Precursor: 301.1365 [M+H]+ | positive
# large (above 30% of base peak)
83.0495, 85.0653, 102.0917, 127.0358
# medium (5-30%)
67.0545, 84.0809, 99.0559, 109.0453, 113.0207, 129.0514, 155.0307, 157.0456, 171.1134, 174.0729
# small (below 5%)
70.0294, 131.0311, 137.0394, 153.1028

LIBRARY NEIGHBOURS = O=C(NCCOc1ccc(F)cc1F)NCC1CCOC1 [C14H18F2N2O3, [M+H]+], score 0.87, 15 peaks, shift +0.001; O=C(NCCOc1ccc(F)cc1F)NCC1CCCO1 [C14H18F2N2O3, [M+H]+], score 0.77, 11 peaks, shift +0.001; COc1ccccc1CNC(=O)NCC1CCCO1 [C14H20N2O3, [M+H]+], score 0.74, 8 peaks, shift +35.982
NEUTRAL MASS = 300.1285
FORMULA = C14H18F2N2O3
FRAGMENTS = 127.0358 C7H5F2+; 102.0917 C5H12NO+; 85.0653 C5H9O+
DIAGNOSTIC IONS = 109.0453 = fluorobenzyl
RDBE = 6
SMILES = O=C(NCCOc1ccc(F)c(F)c1)NCC1CCOC1
INSTRUMENT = Bruker timsTOF Pro 2
COLLISION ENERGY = 40 eV
CCS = 168.4
